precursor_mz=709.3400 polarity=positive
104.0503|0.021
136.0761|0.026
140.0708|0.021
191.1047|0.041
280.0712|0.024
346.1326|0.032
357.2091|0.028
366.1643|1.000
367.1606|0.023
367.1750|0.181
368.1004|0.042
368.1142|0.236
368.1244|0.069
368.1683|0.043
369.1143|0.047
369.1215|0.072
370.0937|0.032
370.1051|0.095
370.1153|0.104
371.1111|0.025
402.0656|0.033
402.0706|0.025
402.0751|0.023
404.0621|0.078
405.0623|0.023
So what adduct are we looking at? [2M+Na]+
Based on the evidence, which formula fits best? C18H24F3NO2
Write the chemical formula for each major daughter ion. 191.1047 C10H16NaO2+
Elucidated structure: CC(C)(C)C(=O)NCC1(c2cccc(C(F)(F)F)c2)CCOCC1
Which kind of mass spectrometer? Bruker timsTOF Pro 2
Which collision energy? 60 eV
Collision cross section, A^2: 256.9
